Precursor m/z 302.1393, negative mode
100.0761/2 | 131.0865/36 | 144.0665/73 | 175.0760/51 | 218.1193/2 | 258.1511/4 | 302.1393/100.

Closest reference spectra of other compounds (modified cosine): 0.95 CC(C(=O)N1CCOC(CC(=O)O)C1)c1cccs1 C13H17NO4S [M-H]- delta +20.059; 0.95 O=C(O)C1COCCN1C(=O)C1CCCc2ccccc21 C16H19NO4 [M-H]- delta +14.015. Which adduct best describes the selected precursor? [M-H]-. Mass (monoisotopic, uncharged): 303.1471. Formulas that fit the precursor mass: C17H21NO4 (-1.6 ppm), C10H21N7O2S (-3.9 ppm), C12H24F3NO2S (-4.6 ppm), C9H22FN3O7 (+7.9 ppm); 24 CHNOPSFCl formulas within 10 ppm. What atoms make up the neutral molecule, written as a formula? C17H21NO4. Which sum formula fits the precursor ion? C17H20NO4-. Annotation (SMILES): O=C(O)CC1CN(C(=O)C2CCCc3ccccc32)CCO1. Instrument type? Bruker timsTOF Pro 2. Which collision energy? 20 eV. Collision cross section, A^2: 182.7.
